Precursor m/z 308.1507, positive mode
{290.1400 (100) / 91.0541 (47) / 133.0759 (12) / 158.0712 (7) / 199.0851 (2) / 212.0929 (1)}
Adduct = [M+H]+
Neutral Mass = 307.1433
Formula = C17H17N5O
Precursor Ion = C17H18N5O+
Diagnostic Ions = 91.0541 = benzyl/tropylium
Groups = alcohol, benzene ring
Smiles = Nc1nc(NCc2ccccc2)nc(-c2ccccc2CO)n1
Name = Ogerin
Instrument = Orbitrap ID-X
Collision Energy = NCE 30
